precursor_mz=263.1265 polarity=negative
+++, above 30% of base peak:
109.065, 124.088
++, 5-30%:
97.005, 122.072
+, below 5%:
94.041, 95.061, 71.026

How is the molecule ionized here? [M-H]-
Formulas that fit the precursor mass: C11H16N6O2 (+1.1 ppm), C10H21ClN4O2 (-5.8 ppm), C13H22F2OS (-8.2 ppm); 16 CHNOPSFCl formulas within 10 ppm
What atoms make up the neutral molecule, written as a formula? C11H16N6O2
Top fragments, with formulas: 124.088 C6H10N3-; 122.072 C6H8N3-; 94.041 C4H4N3-
SMILES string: CCc1cc(NC(=O)NCc2nc(C)no2)n(C)n1
Record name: 3-(3-ethyl-1-methyl-1H-pyrazol-5-yl)-1-[(3-methyl-1,2,4-oxadiazol-5-yl)methyl]urea
Instrument: Bruker timsTOF Pro 2
Energy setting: 40 eV
CCS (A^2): 169.0
